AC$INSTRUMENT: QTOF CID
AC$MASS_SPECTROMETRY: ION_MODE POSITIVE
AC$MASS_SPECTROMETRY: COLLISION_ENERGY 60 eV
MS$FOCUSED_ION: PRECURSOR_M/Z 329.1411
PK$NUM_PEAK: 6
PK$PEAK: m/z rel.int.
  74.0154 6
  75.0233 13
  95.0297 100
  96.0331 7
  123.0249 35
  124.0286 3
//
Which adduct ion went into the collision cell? [M+H]+. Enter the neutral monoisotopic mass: 328.1336. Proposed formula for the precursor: C17H18FN4O2+. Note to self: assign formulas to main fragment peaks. 123.0249 C7H4FO+, 95.0297 C6H4F+, 75.0233 C6H3+. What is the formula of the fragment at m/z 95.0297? C6H4F+. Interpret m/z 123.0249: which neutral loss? C10H14N4O. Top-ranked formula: C17H17FN4O2. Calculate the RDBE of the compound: 11. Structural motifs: amide, aniline nitrogen, benzene ring, pyridine, piperazine, aryl fluoride. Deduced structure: NC(=O)c1ccc(N2CCN(C(=O)c3cccc(F)c3)CC2)nc1.
